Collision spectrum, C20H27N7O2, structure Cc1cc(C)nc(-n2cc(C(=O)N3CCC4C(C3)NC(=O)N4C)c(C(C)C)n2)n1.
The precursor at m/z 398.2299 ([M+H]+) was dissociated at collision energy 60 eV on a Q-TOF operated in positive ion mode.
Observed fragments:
High (> 30 %): 107.0615 [C6H7N2+], 172.0990, 175.0998 [C9H11N4+], 215.1300 [C12H15N4+], 243.1247 [C13H15N4O+]
Mid (5–30 %): 146.0860, 147.0919, 188.1196 [C11H14N3+]
Collision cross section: 198.0
